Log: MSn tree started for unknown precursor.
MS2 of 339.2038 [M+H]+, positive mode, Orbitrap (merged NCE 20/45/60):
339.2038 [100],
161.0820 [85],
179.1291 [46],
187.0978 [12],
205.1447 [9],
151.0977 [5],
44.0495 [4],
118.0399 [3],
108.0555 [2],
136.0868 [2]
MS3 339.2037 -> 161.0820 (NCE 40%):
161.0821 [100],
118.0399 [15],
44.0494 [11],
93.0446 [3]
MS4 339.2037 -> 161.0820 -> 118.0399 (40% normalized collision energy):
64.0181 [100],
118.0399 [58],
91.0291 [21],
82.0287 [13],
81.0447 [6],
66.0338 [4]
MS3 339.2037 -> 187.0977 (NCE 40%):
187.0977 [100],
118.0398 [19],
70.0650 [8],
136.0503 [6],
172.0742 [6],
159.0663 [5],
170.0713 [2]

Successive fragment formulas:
C17H23N8+ -(C9H14N4)-> C8H9N4+ -(C2H5N)-> C6H4N3+
C17H23N8+ -(C7H12N4)-> C10H11N4+
Question: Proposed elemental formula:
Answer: C17H22N8
Question: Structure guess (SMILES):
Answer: CCNc1cc(C)nc(N2CCN(c3ncnc4[nH]ccc34)CC2)n1
